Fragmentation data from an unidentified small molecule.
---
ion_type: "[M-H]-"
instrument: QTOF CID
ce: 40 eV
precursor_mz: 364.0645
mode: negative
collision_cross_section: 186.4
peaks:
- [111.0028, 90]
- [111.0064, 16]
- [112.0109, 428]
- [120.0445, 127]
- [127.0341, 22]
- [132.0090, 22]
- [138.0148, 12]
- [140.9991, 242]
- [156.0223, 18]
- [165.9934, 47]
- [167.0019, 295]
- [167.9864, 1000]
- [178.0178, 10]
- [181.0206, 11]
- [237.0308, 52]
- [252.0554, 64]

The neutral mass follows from [M-H]- as 364.0645 + 1.0073 = 365.0718 Da.
Of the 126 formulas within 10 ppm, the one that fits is C15H16ClN5O2S (+1.2 ppm, RDBE 10).
Assign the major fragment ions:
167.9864 C7H3ClNO2-, loss of C8H12N4S
120.0445 C7H6NO-, loss of C8H9ClN4OS
Each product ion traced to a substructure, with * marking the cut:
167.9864 *Oc1ccc(Cl)cc1NC(*)=O
120.0445 *Nc1cc(*)ccc1OC
Verdict: COc1ccc(Cl)cc1NC(=O)CN(C)c1nn2cc(C)nc2s1 (formula C15H16ClN5O2S).
